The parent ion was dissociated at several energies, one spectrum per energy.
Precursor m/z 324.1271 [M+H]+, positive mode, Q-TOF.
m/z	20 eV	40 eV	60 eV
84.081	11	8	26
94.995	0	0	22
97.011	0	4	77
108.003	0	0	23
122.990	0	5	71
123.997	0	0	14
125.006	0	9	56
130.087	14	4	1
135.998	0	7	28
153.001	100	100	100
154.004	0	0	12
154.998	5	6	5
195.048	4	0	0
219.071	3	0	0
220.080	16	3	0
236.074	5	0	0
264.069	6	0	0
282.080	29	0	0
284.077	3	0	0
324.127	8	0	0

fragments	282.080 C13H16NO4S+; 220.080 C12H14NOS+; 153.001 C7H5O2S+; 135.998 C7H4OS+; 130.087 C6H12NO2+; 125.006 C6H5OS+; 122.990 C6H3OS+; 108.003 C6H4S+
formula	C16H21NO4S
smiles	CC(C)S(=O)c1ccc(C(=O)N2CCCCC2C(=O)O)cc1
